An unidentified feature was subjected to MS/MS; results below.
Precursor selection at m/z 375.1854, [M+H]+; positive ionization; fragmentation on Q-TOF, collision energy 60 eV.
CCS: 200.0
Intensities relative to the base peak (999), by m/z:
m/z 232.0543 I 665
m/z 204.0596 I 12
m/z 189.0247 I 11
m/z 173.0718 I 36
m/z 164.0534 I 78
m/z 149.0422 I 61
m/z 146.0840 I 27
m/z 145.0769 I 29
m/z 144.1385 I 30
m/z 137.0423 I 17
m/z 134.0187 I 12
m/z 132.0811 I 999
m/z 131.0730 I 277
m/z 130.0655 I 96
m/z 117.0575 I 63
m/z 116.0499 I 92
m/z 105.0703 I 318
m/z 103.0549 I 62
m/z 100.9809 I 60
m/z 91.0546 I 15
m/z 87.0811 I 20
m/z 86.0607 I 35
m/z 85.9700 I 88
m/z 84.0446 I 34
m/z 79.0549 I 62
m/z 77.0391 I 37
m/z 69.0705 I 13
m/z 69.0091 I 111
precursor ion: C19H27N4O2S+
formula: C19H26N4O2S
rdbe: 9
groups: urea, benzene ring
name: N-[5-(3,5-dimethylphenyl)-1,3,4-thiadiazol-2-yl]-2-(propan-2-yl)-1,4-oxazepane-4-carboxamide
smiles: Cc1cc(C)cc(-c2nnc(NC(=O)N3CCCOC(C(C)C)C3)s2)c1
